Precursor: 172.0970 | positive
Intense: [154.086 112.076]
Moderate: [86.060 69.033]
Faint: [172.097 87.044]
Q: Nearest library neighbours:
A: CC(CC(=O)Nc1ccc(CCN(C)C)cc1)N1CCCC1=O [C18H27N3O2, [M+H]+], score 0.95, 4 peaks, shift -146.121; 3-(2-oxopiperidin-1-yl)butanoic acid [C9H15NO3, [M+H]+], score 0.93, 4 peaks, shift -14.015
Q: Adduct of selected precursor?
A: [M+H]+
Q: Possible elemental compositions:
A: C8H13NO3 (+1.1 ppm)
Q: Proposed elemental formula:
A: C8H13NO3
Q: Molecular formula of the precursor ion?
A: C8H14NO3+
Q: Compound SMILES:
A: CC(CC(=O)O)N1CCCC1=O
Q: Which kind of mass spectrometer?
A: Orbitrap ID-X
Q: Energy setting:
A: NCE 20%
